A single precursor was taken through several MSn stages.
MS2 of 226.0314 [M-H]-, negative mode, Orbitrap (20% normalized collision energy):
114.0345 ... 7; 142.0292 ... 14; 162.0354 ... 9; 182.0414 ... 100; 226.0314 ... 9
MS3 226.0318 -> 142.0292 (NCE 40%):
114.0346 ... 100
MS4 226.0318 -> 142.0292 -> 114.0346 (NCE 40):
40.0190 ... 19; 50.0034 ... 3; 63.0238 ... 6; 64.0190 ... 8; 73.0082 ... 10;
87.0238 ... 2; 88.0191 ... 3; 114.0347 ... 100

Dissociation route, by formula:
C10H6F2NO3- -(CH2F2O2)-> C9H4NO- -(CO)-> C8H4N-
Q: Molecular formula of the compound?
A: C10H7F2NO3
Q: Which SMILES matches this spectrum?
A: c1c(C(=O)O)[nH]c2cccc(OC(F)F)c12
